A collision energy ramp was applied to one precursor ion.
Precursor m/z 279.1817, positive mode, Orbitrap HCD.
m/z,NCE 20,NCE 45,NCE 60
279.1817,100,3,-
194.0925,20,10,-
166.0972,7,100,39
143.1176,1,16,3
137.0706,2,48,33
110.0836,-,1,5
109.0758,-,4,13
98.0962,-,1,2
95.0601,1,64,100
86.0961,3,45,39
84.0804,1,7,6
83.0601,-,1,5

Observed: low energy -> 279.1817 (C14H23N4O2+) base peak; high energy -> 95.0601 (C5H7N2+) base peak.
Adduct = [M+H]+
Formula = C14H22N4O2
Smiles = C1CCCN(C(=O)CNC(=O)CCc2cncn2C)C1
